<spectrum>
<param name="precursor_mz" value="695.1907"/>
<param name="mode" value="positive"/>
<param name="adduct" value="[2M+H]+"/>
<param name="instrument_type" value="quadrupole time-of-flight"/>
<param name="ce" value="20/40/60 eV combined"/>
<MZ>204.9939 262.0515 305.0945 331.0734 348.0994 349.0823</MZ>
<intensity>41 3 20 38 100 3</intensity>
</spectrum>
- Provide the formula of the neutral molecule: C14H16F3N3O2S
